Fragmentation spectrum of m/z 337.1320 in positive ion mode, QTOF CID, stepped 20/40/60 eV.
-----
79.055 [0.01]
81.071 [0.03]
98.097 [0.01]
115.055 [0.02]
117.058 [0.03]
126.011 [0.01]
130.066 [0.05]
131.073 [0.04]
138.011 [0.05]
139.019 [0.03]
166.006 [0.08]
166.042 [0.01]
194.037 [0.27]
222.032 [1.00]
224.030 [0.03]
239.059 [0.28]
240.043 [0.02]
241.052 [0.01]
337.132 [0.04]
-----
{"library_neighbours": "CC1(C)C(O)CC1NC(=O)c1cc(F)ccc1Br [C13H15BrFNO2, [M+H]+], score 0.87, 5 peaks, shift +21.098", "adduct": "[M+H]+", "neutral_mass": "336.1241", "formula": "C17H21ClN2O3", "fragments": "239.059 C11H12ClN2O2+, 222.032 C11H9ClNO2+, 194.037 C10H9ClNO+, 166.006 C8H5ClNO+, 139.019 C10H3O+, 138.011 C7H5ClN+, 131.073 C9H9N+, 130.066 C9H8N+", "smiles": "O=C(NC1(CO)CCCC1)c1cc(N2CCCC2=O)ccc1Cl"}
